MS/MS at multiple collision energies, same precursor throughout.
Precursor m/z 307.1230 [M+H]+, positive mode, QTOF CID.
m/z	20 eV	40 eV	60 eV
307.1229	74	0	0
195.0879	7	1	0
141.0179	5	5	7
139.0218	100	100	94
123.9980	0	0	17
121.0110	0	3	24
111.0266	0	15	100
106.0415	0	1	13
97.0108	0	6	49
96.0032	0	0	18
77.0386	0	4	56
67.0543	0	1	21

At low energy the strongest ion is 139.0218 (C7H7OS+), but at high energy 111.0266 (C6H7S+) outgrows it.
{"formula": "C14H18N4O2S", "smiles": "CCc1ccsc1C(=O)N1CCOC(c2nncn2C)C1"}
